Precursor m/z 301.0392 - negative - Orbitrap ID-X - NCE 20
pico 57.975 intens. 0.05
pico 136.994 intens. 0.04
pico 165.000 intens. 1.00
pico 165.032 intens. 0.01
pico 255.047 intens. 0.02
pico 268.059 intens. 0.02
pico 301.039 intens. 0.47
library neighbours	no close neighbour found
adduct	[M-H]-
formula	C13H10N4O3S
fragments	165.000 C6H3N3OS-
groups	nitro, thioether, benzene ring, furan
smiles	O=[N+]([O-])c1ccc(CSc2n[nH]c(-c3ccco3)n2)cc1
